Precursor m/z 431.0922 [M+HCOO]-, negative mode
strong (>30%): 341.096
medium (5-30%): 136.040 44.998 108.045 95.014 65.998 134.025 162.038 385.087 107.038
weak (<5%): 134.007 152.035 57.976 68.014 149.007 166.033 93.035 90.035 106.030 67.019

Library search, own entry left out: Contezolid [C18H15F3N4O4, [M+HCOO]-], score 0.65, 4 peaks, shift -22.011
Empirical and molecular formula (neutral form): C19H18N2O5S
Structure, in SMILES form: CSc1ccccc1C(=O)NCC1CN(c2ccc3c(c2)OCO3)C(=O)O1
Instrument: Orbitrap ID-X, MSn scans merged into one pseudo-MS2
Energy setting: merged NCE 15/20/40/60
